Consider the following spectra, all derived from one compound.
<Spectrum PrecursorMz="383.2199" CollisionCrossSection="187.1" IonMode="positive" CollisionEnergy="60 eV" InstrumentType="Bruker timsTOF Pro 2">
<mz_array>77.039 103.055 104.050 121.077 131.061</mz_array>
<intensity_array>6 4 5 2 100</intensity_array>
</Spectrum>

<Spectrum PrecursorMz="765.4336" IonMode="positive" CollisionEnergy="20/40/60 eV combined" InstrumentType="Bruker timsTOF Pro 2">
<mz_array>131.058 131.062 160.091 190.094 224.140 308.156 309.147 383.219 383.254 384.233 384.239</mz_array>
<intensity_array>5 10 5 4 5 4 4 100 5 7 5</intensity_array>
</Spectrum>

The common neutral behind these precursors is 382.2126 from 383.2199 as [M+H]+; 382.2132 from 765.4336 as [2M+H]+.
Elemental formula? C20H26N6O2
Give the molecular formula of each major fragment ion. from the [2M+H]+ precursor, 383.219 C20H27N6O2+, 309.147 C16H17N6O+, 224.140 C11H18N3O2+, 131.062 C8H7N2+
Top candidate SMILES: COCCN1C(=O)CC(CNCc2cccc3cn[nH]c23)C1c1cnn(C)c1
